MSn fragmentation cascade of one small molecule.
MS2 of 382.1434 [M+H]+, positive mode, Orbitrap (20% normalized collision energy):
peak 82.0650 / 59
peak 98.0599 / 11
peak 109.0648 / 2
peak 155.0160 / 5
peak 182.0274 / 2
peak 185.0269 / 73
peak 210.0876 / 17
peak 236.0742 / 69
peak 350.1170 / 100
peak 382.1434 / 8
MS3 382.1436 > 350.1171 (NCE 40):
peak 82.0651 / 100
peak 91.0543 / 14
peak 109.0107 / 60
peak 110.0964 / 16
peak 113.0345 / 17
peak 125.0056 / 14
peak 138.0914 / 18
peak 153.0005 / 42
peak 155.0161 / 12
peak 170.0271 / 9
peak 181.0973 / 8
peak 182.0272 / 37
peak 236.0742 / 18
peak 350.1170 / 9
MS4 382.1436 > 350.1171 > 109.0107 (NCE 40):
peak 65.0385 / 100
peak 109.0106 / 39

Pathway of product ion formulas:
C17H24N3O5S+ -(CH4O)-> C16H20N3O4S+ -(C10H15N3O4)-> C6H5S+
Q: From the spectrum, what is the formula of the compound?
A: C17H23N3O5S
Q: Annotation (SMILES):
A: COCc1ccccc1S(=O)(=O)N1CCC(C2(C)NC(=O)NC2=O)CC1
